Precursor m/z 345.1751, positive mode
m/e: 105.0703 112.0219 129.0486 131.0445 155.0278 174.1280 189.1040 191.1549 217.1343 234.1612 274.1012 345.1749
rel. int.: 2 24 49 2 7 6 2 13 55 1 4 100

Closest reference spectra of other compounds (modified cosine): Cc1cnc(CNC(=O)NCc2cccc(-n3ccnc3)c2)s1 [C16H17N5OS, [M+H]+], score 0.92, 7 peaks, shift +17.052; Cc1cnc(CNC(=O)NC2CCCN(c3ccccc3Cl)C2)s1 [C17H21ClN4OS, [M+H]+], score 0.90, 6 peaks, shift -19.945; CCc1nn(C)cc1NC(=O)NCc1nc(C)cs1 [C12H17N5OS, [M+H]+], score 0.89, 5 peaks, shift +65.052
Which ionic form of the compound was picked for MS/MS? [M+H]+
Which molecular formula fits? C18H24N4OS
Determine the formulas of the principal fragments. 274.1012 C14H16N3OS+; 217.1343 C13H17N2O+; 191.1549 C12H19N2+; 174.1280 C12H16N+; 155.0278 C6H7N2OS+; 129.0486 C5H9N2S+; 112.0219 C5H6NS+
What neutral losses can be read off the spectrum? C4H9N (pyrrolidine) to 274.1012
Structure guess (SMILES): CC(NC(=O)NCc1cccc(CN2CCCC2)c1)c1nccs1
Instrument: Bruker timsTOF Pro 2
Energy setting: 20 eV
Collision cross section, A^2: 173.8
